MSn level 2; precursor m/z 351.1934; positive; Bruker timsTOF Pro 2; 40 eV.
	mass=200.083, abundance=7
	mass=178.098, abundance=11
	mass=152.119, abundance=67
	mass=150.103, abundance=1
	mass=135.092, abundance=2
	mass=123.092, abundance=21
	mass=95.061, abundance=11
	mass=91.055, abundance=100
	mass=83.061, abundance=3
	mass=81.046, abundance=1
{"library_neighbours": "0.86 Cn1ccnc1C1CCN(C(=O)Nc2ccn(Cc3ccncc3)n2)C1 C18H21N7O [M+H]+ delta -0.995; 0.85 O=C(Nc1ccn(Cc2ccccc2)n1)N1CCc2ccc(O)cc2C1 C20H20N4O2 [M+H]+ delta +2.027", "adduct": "[M+H]+", "formula": "C19H22N6O", "name": "N-(1-benzyl-1H-pyrazol-3-yl)-3-(1H-imidazol-2-yl)piperidine-1-carboxamide", "smiles": "O=C(Nc1ccn(Cc2ccccc2)n1)N1CCCC(c2ncc[nH]2)C1"}
